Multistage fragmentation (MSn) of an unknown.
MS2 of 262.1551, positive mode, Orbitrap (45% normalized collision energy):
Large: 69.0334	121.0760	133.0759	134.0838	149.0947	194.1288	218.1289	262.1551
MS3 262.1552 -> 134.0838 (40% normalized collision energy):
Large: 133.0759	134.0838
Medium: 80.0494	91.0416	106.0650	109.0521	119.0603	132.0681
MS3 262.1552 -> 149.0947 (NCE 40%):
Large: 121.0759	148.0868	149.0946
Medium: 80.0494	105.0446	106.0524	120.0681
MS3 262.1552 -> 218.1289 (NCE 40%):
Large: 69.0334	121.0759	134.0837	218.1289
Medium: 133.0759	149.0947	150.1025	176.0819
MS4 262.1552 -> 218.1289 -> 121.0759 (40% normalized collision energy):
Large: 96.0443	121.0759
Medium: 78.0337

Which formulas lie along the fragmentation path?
C14H20N3O2+ -(C6H10NO2)-> C8H10N2+
C14H20N3O2+ -(C6H9O2)-> C8H11N3+
C14H20N3O2+ -(C2H4O)-> C12H16N3O+ -(C5H7NO)-> C7H9N2+
1. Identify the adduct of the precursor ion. [M+H]+
2. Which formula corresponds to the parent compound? C14H19N3O2
3. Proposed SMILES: O=C(NCc1ccnc(N2CCOCC2)c1)C1CC1
